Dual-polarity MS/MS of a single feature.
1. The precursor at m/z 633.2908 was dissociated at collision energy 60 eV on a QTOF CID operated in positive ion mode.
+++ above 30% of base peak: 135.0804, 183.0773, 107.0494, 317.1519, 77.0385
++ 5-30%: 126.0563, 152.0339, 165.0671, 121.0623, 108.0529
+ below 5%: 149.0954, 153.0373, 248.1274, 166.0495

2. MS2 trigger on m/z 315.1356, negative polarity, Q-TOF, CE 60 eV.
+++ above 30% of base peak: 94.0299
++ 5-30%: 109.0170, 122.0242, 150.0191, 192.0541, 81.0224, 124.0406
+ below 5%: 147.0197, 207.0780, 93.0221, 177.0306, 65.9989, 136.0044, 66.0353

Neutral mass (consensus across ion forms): 316.1418 from 633.2908 as [2M+H]+, 316.1429 from 315.1356 as [M-H]-
formula	C17H20N2O4
fragments	from the [M-H]- precursor, 192.0541 C9H8N2O3-; 150.0191 C7H4NO3-; 122.0242 C6H4NO2-; 109.0170 C5H3NO2-; 94.0299 C5H4NO-
name	N-[1-(4-hydroxyphenyl)propan-2-yl]-4-methoxy-N-methyl-6-oxo-1,6-dihydropyridine-3-carboxamide
smiles	COc1cc(=O)[nH]cc1C(=O)N(C)C(C)Cc1ccc(O)cc1
